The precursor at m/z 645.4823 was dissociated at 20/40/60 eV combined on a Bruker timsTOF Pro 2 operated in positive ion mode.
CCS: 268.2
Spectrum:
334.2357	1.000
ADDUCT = [2M+Na]+
FORMULA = C18H33NO3
PRECURSOR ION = C36H66N2NaO6+
FRAGMENTS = 334.2357 C18H33NNaO3+
RDBE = 3
